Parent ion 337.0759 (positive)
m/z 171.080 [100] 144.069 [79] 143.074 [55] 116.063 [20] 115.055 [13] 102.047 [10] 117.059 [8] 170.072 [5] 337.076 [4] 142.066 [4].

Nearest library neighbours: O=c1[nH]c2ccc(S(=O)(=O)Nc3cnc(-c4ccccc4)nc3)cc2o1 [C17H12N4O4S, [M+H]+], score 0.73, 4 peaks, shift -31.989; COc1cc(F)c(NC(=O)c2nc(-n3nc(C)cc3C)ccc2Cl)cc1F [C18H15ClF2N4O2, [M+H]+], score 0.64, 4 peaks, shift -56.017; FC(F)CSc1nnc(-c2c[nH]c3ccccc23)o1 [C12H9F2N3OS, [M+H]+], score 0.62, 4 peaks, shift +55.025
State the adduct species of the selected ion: [M+H]+
Give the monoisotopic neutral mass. 336.0681
Which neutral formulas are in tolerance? C17H12N4O2S (+1.6 ppm), C14H11ClF2N6 (-4.6 ppm), C8H19Cl2FN6OS (-4.7 ppm), C12H18FN2O4PS (-6.8 ppm), C14H16N4O2S2 (-8.5 ppm); 109 CHNOPSFCl formulas within 10 ppm
Which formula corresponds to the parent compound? C17H12N4O2S
Fragmentation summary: 170.072 C10H8N3+
Candidate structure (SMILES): N#Cc1cccc(S(=O)(=O)Nc2ccc(-c3ccccc3)nn2)c1
Name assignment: 3-cyano-N-(6-phenylpyridazin-3-yl)benzene-1-sulfonamide
Instrument: Bruker timsTOF Pro 2
Collision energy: 40 eV
Collision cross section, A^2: 183.5
